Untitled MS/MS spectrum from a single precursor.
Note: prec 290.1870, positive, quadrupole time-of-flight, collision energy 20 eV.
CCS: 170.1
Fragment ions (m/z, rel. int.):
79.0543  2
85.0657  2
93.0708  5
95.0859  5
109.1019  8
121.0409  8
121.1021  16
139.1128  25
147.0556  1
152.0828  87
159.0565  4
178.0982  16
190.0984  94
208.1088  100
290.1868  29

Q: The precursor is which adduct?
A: [M+H]+
Q: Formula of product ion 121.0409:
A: C6H5N2O+
Q: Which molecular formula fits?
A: C16H23N3O2
Q: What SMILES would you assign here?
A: CNC(=O)c1cccnc1NC1CCOC2(CCCC2)C1
